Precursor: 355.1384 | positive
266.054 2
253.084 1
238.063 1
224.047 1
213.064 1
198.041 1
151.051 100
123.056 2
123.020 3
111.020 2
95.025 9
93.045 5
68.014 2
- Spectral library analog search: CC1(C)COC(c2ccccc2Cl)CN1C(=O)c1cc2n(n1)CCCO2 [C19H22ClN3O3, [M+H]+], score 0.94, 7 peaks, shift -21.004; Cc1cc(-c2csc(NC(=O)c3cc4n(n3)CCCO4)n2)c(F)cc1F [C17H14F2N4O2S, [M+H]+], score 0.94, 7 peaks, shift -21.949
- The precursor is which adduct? [M+H]+
- Candidate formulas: C16H17F3N4O2 (+2.2 ppm), C10H22N6O6S (-2.9 ppm), C14H28ClN2O2PS (+3.8 ppm), C11H23F4N2O4P (-5.7 ppm); 83 CHNOPSFCl formulas within 10 ppm
- Formula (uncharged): C16H17F3N4O2
- Formula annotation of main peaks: 151.051 C7H7N2O2+
- Ring/double-bond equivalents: 9
- Annotation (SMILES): FC(F)(F)c1ccc(N(C)C)c(NC(=O)c2cc3n(n2)CCCO3)c1
- MS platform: Bruker timsTOF Pro 2
- Energy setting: 60 eV
- CCS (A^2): 181.8
